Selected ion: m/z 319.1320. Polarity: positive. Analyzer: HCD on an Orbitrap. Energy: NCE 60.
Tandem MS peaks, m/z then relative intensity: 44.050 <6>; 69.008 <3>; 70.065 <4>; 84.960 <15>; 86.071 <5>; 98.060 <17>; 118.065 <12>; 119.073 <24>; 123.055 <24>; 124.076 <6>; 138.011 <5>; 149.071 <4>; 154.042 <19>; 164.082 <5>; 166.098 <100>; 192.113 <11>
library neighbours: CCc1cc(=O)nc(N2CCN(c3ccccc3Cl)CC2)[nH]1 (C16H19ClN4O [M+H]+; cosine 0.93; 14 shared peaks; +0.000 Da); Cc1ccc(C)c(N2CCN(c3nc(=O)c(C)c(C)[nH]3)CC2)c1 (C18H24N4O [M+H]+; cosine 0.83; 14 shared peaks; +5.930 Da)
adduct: [M+H]+
candidate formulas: C16H19ClN4O (0.0 ppm), C13H22N2O5S (-0.7 ppm), C11H19ClF4N4 (+4.0 ppm); 28 CHNOPSFCl formulas within 5 ppm
formula: C16H19ClN4O
fragments: 166.098 C8H12N3O+, 123.055 C6H7N2O+, 119.073 C8H9N+
rdbe: 9
smiles: Cc1[nH]c(N2CCN(c3cccc(Cl)c3)CC2)nc(=O)c1C
